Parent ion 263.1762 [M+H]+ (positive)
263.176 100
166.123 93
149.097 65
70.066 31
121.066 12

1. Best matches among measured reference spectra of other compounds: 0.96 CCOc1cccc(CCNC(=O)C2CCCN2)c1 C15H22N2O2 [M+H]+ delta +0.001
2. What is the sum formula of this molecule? C15H22N2O2
3. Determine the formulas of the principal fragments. 166.123 C10H16NO+, 149.097 C10H13O+, 121.066 C8H9O+, 70.066 C4H8N+
4. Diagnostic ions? 70.066 = pyrrolinium (proline/pyrrolidine immonium)
5. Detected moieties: amide; methoxy; secondary amine; benzene ring; pyrrolidine
6. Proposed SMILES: COc1cccc(CC(C)NC(=O)C2CCCN2)c1
7. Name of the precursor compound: N-[1-(3-methoxyphenyl)propan-2-yl]pyrrolidine-2-carboxamide
8. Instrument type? Bruker timsTOF Pro 2
9. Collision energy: 20 eV
10. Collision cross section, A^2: 159.3
